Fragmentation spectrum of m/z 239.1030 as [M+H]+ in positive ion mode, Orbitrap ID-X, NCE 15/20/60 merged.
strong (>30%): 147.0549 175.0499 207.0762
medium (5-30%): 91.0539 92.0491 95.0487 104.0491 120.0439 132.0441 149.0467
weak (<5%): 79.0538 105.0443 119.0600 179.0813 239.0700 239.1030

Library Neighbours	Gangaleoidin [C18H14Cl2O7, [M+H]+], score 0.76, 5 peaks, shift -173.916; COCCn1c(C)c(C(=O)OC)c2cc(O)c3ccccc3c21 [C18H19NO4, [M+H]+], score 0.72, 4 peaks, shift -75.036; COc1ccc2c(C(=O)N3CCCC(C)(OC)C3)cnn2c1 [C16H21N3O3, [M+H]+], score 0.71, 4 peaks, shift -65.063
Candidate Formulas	C11H20ClFS (-0.4 ppm), C11H14N2O4 (+1.5 ppm), C9H16F2N2OS (+2.4 ppm), C8H15FN2O5 (-3.3 ppm), C12H10N6 (-4.1 ppm)
Formula	C11H14N2O4
Fragments	207.0762 C10H11N2O3+; 175.0499 C9H7N2O2+; 149.0467 C8H7NO2+; 147.0549 C8H7N2O+; 132.0441 C8H6NO+; 120.0439 C7H6NO+; 104.0491 C7H6N+; 91.0539 C7H7+
Class	Benzenoids > Benzene and substituted derivatives
Smiles	COC(=O)Nc1ccc(C)c(NC(=O)OC)c1
Name	Obtucarbamate A
